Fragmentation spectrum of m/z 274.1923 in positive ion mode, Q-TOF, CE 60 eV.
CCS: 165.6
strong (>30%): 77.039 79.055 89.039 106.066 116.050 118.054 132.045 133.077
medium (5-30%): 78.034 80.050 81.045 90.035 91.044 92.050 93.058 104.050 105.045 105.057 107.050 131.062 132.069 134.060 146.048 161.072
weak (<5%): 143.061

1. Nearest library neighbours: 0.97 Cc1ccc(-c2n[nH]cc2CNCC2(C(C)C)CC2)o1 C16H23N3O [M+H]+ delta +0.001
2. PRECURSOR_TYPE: [M+H]+
3. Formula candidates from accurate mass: C14H28NO2P (-2.7 ppm), C16H23N3O (+3.3 ppm), C15H28ClNO (-3.4 ppm), C11H23F4N3 (+8.1 ppm), C9H20FN9 (+9.0 ppm); 7 CHNOPSFCl formulas within 10 ppm
4. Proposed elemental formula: C16H23N3O
5. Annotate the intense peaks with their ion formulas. 133.077 C8H9N2+; 132.069 C8H8N2+; 132.045 C8H6NO+; 131.062 C8H7N2+; 118.054 C7H6N2+; 105.045 C6H5N2+; 79.055 C6H7+; 77.039 C6H5+
6. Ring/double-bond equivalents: 7
7. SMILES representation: CCC1(CNCc2c[nH]nc2-c2ccc(C)o2)CCC1
8. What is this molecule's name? [(1-ethylcyclobutyl)methyl]({[3-(5-methylfuran-2-yl)-1H-pyrazol-4-yl]methyl})amine
